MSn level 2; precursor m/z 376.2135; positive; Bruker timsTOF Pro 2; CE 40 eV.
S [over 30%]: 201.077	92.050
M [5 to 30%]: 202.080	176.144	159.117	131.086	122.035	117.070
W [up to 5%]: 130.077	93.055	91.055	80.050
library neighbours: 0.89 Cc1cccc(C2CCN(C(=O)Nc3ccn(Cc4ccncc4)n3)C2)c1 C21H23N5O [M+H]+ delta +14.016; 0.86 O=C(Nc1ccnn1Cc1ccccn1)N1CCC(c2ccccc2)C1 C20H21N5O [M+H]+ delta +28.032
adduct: [M+H]+
formula: C22H25N5O
fragments: 201.077 C10H9N4O+, 131.086 C10H11+, 92.050 C6H6N+
diagnostic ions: 91.055 = benzyl/tropylium
smiles: CCc1ccc(C2CCN(C(=O)Nc3ccn(Cc4ccncc4)n3)C2)cc1
